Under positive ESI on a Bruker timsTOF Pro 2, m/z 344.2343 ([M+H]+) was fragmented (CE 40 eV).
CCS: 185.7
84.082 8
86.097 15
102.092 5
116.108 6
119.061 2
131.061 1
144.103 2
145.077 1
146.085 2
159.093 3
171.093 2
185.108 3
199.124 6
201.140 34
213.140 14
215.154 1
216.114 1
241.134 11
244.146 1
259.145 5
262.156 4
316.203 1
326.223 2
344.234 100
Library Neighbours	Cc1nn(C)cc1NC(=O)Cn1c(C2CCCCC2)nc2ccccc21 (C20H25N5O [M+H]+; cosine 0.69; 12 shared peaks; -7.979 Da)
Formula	C20H29N3O2
Smiles	CCN(CC(C)O)C(=O)Cn1c(C2CCCCC2)nc2ccccc21
Name	2-(2-cyclohexyl-1H-1,3-benzodiazol-1-yl)-N-ethyl-N-[(2S)-2-hydroxypropyl]acetamide
